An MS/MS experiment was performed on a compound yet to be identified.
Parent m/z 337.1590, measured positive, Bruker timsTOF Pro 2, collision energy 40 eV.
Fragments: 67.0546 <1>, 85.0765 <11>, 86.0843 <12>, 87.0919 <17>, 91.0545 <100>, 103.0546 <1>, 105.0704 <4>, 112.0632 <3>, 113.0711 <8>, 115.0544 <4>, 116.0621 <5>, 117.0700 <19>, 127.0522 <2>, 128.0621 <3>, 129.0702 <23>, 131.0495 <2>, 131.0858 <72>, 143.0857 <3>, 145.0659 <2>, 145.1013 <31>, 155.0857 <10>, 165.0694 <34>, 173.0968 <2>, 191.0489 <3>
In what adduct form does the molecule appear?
[M+H]+
Empirical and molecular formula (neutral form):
C17H24N2O3S
Notes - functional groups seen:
amide, sulfonamide, benzene ring, piperazine
Resolved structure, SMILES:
CS(=O)(=O)N1CCN(C(=O)CC2CC2Cc2ccccc2)CC1
Name:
rac-2-[(1R,2R)-2-benzylcyclopropyl]-1-(4-methanesulfonylpiperazin-1-yl)ethan-1-one
